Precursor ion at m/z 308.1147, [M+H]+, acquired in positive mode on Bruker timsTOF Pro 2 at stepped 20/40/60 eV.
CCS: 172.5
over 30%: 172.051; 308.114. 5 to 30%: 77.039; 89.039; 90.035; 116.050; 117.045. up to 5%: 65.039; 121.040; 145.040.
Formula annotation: C16H13N5O2
Annotated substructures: amide, benzene ring, pyridine
Top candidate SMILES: O=C(c1cnn(-c2ccccc2)n1)N1CCOc2ncccc21
